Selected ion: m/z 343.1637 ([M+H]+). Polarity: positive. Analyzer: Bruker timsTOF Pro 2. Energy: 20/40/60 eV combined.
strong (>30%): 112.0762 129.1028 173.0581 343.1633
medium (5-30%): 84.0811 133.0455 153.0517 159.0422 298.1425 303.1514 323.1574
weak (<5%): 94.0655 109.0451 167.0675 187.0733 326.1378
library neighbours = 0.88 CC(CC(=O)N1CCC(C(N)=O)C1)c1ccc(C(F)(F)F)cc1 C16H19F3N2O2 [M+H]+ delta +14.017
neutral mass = 342.1555
candidate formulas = C15H26F3O3P (-2.2 ppm), C17H21F3N2O2 (+2.7 ppm), C12H19F5N6 (-7.9 ppm), C20H18N6 (-8.4 ppm); 57 CHNOPSFCl formulas within 10 ppm
formula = C17H21F3N2O2
smiles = c1cc(C(F)(F)F)ccc1C(C)CC(=O)N1CCC(C(N)=O)CC1
